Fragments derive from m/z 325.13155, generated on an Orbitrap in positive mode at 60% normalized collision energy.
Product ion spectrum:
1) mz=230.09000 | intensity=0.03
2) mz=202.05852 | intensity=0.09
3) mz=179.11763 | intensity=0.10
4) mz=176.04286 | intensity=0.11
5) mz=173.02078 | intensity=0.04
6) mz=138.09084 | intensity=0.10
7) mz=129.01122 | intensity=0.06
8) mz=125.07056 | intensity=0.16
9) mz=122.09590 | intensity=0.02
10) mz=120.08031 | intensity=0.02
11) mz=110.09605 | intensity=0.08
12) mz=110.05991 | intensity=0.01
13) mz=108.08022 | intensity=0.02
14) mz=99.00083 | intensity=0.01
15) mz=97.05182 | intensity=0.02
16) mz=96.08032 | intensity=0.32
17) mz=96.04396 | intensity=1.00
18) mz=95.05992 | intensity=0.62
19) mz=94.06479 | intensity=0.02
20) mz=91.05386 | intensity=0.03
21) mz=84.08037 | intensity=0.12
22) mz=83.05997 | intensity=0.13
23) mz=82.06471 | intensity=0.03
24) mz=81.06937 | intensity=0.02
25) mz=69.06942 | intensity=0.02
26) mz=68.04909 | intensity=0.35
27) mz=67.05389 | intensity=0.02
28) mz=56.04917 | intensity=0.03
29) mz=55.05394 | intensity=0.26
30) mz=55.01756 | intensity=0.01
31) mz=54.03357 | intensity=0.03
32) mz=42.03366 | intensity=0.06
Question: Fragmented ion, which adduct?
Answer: [M+H]+
Question: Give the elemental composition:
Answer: C14H20N4O3S
Question: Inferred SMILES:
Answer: O=S(=O)(c1nccn1C)C1CCN(Cc2cc(C)no2)CC1
